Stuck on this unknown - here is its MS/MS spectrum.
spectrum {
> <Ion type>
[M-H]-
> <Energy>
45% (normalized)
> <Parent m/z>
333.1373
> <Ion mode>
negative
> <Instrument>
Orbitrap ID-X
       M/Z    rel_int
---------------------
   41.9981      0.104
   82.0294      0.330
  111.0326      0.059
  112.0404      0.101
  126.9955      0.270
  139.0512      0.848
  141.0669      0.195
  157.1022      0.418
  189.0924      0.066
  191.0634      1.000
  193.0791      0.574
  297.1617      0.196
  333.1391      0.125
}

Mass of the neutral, [M-H]- basis: 333.1373 + 1.0073 = 334.1446 Da
Considering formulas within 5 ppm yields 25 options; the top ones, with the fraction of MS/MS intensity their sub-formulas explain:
C17H23N2O3P -0.2 ppm, 95%
C18H23ClN2O2 -0.7 ppm, 100%
C13H20F2N4O4 -2.1 ppm, 95%
C14H24FN2O4P -3.6 ppm, 95%
C10H20FN8O2P +4.5 ppm, 95%
C17H23N2O3P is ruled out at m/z 297.1617, a fragment that C18H23ClN2O2 explains as C18H21N2O2-.
C18H23ClN2O2 (-0.7 ppm, RDBE 8) gives the best fit to the product ions.
Fragment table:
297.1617 C18H21N2O2-, loss of hydrogen chloride (ClH)
193.0791 C12H14Cl-, loss of C6H8N2O2
191.0634 C12H12Cl-, loss of C6H10N2O2
157.1022 C12H13-, loss of C6H9ClN2O2
141.0669 C6H9N2O2-, loss of C12H13Cl
139.0512 C6H7N2O2-, loss of C12H15Cl
112.0404 C5H6NO2-, loss of C13H16ClN
82.0294 C4H4NO-, loss of C14H18ClNO
41.9981 CNO-, loss of C17H22ClNO; cyanate
Substructure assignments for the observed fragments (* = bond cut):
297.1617 *c1ccc(C2(CNC(=O)C3CCC(=O)N3)CCCCC2)cc1
193.0791 *C1(c2ccc(Cl)cc2)CCCCC1
191.0634 *C1(c2ccc(Cl)cc2)CCCCC1
157.1022 *c1ccc(C2(*)CCCCC2)cc1
Verdict: c1cc(Cl)ccc1C1(CNC(=O)C2CCC(=O)N2)CCCCC1 (formula C18H23ClN2O2).
